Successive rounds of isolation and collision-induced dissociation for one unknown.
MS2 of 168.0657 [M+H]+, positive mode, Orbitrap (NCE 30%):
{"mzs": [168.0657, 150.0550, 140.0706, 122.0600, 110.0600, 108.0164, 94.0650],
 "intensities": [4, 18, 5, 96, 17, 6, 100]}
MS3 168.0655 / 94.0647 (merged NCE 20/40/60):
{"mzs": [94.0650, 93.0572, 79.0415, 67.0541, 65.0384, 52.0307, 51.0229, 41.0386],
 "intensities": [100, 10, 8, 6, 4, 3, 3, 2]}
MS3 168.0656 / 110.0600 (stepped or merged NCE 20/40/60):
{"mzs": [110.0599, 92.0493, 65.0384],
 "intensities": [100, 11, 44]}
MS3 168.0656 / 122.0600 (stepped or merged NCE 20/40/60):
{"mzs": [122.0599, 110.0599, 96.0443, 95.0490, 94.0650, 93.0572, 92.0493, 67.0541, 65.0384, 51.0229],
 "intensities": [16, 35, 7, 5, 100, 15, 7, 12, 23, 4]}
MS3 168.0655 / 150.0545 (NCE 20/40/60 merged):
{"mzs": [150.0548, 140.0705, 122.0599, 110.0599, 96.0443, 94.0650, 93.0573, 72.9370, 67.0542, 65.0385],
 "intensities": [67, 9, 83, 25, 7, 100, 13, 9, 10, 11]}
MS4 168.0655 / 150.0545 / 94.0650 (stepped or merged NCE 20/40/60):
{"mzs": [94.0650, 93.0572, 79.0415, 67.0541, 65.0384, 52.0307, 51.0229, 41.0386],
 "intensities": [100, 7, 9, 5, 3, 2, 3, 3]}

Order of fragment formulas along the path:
C8H10NO3+, minus C2H2O3 gives C6H8N+
C8H10NO3+, minus C2H2O2 gives C6H8NO+
C8H10NO3+, minus CH2O2 gives C7H8NO+
C8H10NO3+, minus H2O gives C8H8NO2+, minus C2O2 gives C6H8N+
FORMULA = C8H9NO3
SMILES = Cc1ccn(CC(=O)O)c(=O)c1
